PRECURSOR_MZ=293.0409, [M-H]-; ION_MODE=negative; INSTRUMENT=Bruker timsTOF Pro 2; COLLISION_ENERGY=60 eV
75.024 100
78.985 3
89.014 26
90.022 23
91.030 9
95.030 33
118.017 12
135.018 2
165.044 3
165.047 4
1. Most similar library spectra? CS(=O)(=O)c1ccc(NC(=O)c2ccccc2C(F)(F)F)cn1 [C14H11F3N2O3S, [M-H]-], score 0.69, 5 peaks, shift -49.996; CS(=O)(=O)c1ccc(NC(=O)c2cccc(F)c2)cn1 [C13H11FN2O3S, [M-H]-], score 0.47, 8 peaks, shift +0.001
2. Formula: C13H11FN2O3S
3. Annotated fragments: 165.044 C11H5N2-, 118.017 C6H2N2O-, 95.030 C6H4F-, 91.030 C5H3N2-, 90.022 C5H2N2-, 89.014 C5HN2-, 75.024 C6H3-
4. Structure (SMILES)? CS(=O)(=O)c1ccc(NC(=O)c2ccccc2F)cn1
